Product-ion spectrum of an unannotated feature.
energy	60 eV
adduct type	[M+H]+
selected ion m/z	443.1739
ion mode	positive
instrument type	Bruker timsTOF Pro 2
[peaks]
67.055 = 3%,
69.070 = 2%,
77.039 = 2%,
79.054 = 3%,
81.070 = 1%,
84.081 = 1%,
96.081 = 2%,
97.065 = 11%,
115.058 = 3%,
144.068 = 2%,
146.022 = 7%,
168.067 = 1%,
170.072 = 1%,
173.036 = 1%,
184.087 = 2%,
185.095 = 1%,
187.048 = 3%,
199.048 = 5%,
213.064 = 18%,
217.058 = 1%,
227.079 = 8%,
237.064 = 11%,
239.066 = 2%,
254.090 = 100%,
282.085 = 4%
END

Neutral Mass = 442.1650
Precursor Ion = C20H26F3N4O2S+
Fragments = 282.085 C13H11F3N3O+; 254.090 C12H11F3N3+; 237.064 C12H8F3N2+; 146.022 C6H3F3N+; 115.058 C6H11S+; 97.065 C6H9O+; 79.054 C6H7+
Formula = C20H25F3N4O2S
Rdbe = 9
Groups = amide; thioether; pyridine; pyrazole; trifluoromethyl
Smiles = CSC1(CNC(=O)Cc2c(C)nn(-c3ccc(C(F)(F)F)cn3)c2C)CCOCC1
